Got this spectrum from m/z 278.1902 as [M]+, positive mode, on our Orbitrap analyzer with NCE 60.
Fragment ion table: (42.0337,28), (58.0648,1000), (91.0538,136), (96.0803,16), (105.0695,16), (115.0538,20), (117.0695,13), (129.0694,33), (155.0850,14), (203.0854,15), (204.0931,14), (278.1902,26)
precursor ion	C20H24N+
fragments	129.0694 C10H9+; 58.0648 C3H8N+
diagnostic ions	58.0648 = dimethyliminium
formula	C20H24N+
class	Benzene and substituted derivatives / Diphenylmethanes
groups	quaternary ammonium, benzene ring
smiles	C[N+]1(C)CCC(=C(c2ccccc2)c2ccccc2)CC1
name	Diphemanil
